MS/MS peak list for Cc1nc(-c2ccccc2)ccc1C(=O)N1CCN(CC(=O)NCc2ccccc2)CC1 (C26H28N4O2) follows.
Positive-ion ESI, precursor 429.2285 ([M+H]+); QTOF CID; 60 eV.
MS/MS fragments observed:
ABUNDANT, > 30 % | 141.070, 167.073 [C12H9N+], 168.081 [C12H10N+], 196.076 [C13H10NO+]
LESS ABUNDANT, 5–30 % | 115.055, 151.055 [C12H7+], 153.060, 170.097 [C12H12N+], 198.092 [C13H12NO+]
LOW ABUNDANCE, ≤ 5 % | 91.055 [C7H7+], 128.062, 129.070
CCS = 212.3
